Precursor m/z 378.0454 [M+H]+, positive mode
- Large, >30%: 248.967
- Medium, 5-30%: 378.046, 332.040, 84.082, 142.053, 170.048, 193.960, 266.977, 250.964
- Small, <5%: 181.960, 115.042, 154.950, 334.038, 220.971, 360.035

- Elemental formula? C16H16BrN3O3
- Identify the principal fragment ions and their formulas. 332.040 C15H15BrN3O+, 248.967 C10H6BrN2O+, 170.048 C10H6N2O+, 142.053 C9H6N2+, 84.082 C5H10N+
- Which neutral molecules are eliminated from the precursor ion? CH2O2 (formic acid (or H2O + CO)) to 332.040
- What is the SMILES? c1cc(-n2cnc(C(=O)N3CCCCC3C(=O)O)c2)ccc1Br
- Instrument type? Bruker timsTOF Pro 2
- CE: stepped 20/40/60 eV
- Collision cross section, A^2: 185.3
